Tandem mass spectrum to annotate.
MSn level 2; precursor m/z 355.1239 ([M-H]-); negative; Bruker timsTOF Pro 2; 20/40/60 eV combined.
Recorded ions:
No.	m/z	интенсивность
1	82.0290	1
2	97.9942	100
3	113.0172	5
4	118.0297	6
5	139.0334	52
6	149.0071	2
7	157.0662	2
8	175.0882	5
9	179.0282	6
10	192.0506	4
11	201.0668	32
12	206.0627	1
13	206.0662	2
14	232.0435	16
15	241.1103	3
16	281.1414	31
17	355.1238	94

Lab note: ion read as [M-H]-, so M = 355.1239 + 1.0073 = 356.1312 Da.
Formula: C18H20N4O2S, +1.3 ppm, RDBE 11 (one of 83 candidates at 10 ppm).
Fragments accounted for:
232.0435 C12H10NO2S-, loss of C6H9N3
201.0668 C11H9N2O2-, loss of C7H10N2S
179.0282 C8H7N2OS-, loss of C10H12N2O
175.0882 C10H11N2O-, loss of C8H8N2OS
139.0334 C6H7N2S-, loss of C12H12N2O2
118.0297 C7H4NO-, loss of C11H15N3OS
113.0172 C4H5N2S-, loss of C14H14N2O2
97.9942 C3H2N2S-, loss of C15H17N2O2
Compound: O=C(CSc1nccn1C1CC1)Nc1cccc(C(=O)NC2CC2)c1; Formula: C18H20N4O2S
